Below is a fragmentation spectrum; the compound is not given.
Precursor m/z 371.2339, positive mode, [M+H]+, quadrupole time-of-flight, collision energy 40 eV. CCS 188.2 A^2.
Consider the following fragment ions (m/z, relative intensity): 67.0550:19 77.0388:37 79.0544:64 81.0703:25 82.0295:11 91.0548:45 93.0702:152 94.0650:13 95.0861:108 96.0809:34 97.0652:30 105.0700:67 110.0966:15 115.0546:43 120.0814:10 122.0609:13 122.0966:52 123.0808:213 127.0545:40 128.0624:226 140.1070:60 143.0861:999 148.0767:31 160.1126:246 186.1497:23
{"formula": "C22H30N2O3", "smiles": "CCOC1CC(NC(=O)NC2C3CCc4ccccc4C32)C12CCOCC2", "name": "3-{1H,1aH,2H,3H,7bH-cyclopropa[a]naphthalen-1-yl}-1-{3-ethoxy-7-oxaspiro[3.5]nonan-1-yl}urea"}
